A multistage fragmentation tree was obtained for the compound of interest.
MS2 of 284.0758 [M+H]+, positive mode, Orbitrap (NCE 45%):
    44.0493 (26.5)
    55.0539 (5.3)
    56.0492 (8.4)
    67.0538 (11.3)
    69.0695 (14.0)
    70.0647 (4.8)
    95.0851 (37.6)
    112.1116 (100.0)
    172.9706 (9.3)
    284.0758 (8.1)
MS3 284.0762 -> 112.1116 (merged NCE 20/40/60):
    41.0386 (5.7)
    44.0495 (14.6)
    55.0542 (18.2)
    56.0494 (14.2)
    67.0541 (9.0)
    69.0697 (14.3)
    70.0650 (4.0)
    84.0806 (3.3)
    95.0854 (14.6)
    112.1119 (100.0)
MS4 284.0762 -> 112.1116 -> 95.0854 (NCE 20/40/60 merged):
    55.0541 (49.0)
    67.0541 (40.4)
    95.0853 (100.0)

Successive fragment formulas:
C12H19BrN3+ -(C5H5BrN2)-> C7H14N+ -(H3N)-> C7H11+
- Assigned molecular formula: C12H18BrN3
- Best-matching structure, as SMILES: CC1CCC(CNc2ccc(Br)cn2)NC1
